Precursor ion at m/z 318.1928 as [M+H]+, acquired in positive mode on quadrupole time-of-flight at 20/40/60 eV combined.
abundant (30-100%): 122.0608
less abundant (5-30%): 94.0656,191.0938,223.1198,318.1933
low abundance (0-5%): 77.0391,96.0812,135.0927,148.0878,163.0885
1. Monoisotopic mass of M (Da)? 317.1852
2. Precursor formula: C16H24N5O2+
3. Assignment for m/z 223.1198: C10H15N4O2+
4. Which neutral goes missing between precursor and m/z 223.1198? C6H9N
5. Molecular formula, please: C16H23N5O2
6. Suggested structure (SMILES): C(OC)c1n[nH]c(C2CCCCN2C(=O)c2ccc(C)n2C)n1
7. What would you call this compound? 1-(1,5-dimethyl-1H-pyrrole-2-carbonyl)-2-[3-(methoxymethyl)-1H-1,2,4-triazol-5-yl]piperidine
